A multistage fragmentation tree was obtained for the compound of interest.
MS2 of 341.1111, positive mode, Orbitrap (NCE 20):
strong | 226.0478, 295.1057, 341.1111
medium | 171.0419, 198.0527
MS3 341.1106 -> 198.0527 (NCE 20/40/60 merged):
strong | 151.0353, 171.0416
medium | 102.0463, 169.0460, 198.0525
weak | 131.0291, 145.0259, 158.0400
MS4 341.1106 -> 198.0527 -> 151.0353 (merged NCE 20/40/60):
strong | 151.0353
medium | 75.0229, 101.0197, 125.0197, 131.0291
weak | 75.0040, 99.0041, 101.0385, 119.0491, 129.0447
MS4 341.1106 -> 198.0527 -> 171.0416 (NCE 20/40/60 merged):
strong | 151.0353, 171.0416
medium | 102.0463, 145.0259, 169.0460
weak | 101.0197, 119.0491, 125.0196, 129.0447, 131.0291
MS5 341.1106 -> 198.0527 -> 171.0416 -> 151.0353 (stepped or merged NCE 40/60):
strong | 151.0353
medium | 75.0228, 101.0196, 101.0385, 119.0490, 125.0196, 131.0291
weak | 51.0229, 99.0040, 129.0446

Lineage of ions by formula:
C16H16F3N2O3+ -(C6H9NO3)-> C10H7F3N+ -(CH2FN)-> C9H5F2+
C16H16F3N2O3+ -(C6H9NO3)-> C10H7F3N+ -(CHN)-> C9H6F3+ -(FH)-> C9H5F2+
Adduct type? [M+H]+
Molecular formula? C16H15F3N2O3
Report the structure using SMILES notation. O=C(O)C1CCCN1Cc1coc(-c2ccccc2C(F)(F)F)n1
